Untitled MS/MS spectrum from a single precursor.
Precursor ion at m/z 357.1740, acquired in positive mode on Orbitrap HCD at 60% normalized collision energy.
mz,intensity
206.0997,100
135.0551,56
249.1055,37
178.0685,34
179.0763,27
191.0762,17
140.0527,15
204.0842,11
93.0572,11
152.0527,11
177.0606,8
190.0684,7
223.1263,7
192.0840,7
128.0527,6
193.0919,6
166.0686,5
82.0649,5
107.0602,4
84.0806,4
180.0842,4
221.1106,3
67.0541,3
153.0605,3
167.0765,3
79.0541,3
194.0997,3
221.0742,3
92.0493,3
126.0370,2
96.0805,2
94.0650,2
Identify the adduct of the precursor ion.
[M+H]+
Empirical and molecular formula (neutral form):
C19H24N4OS
Report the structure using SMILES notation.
O=C(NCc1ccncc1)N1CCC(c2nc3c(s2)CCCC3)CC1
